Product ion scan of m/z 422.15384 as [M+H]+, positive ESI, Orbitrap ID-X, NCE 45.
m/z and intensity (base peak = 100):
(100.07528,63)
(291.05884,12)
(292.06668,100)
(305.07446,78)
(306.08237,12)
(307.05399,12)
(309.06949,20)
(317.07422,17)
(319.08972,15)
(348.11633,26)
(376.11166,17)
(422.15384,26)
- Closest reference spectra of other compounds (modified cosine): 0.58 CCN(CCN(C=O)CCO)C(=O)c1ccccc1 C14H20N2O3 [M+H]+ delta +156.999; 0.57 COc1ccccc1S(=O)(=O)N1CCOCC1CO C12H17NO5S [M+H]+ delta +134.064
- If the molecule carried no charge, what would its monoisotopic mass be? 421.1460
- Possible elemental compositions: C18H26F3N3OS2 (-0.9 ppm), C23H23N3O3S (+1.3 ppm), C13H24N7O7P (-2.2 ppm), C18H23F4N3O2S (+4.4 ppm); 88 CHNOPSFCl formulas within 5 ppm
- Which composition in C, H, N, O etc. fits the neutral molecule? C23H23N3O3S
- Assign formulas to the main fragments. 376.11166 C21H18N3O2S+; 348.11633 C20H18N3OS+; 319.08972 C19H15N2OS+; 317.07422 C19H13N2OS+; 309.06949 C17H13N2O2S+; 305.07446 C18H13N2OS+; 292.06668 C17H12N2OS+; 100.07528 C5H10NO+
- Which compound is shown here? Foliglurax
- Which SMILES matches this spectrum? ON=c1cc(-c2cc3sccc3cn2)oc2ccc(CCCN3CCOCC3)cc12
